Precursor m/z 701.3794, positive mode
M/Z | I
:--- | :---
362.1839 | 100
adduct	[2M+Na]+
formula	C20H25N3O2
rdbe	10
instrument	Bruker timsTOF Pro 2
collision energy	stepped 20/40/60 eV
ccs	260.1
